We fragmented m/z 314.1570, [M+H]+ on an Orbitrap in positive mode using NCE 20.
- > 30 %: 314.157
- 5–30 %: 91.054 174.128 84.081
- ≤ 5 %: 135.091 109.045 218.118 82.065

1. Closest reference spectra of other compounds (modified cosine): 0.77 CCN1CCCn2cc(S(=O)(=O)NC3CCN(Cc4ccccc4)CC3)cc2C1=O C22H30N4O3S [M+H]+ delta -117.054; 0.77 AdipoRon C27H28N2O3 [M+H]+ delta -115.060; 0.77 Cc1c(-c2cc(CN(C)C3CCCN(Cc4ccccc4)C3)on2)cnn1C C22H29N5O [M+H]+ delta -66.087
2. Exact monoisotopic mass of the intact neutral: 313.1500
3. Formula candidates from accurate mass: C11H19N7O4 (-0.4 ppm), C19H23NOS (-1.0 ppm), C11H27N3O3S2 (+1.1 ppm), C11H25ClFN5S (-1.9 ppm), C16H24FNO2S (-4.6 ppm); 12 CHNOPSFCl formulas within 5 ppm
4. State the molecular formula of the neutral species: C19H23NOS
5. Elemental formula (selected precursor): C19H24NOS+
6. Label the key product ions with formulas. 174.128 C12H16N+; 91.054 C7H7+; 84.081 C5H10N+
7. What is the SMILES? CSc1ccc(OC2CCN(Cc3ccccc3)CC2)cc1
8. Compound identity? 1-benzyl-4-piperidinyl 4-(methylsulfanyl)phenyl ether
